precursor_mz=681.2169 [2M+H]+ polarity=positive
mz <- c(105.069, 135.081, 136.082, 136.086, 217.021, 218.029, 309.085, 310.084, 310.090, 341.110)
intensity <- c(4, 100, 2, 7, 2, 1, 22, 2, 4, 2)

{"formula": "C16H15F3N2O3", "fragments": "309.085 C15H12F3N2O2+; 135.081 C9H11O+; 105.069 C8H9+", "smiles": "COCc1ccc(CNC(=O)c2ccc(C(F)(F)F)c(=O)[nH]2)cc1", "instrument": "Bruker timsTOF Pro 2", "collision_energy": "40 eV", "ccs": "228.8"}
